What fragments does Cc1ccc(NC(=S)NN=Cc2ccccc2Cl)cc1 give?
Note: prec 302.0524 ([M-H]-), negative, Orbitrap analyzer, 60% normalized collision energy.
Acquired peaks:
strong (over 30%): 57.9751 [CNS-], 117.0450, 131.0605.
